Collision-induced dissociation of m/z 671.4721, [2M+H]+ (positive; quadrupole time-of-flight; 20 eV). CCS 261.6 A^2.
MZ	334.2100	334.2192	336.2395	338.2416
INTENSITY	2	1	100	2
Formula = C17H29N5O2
Fragments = 336.2395 C17H30N5O2+
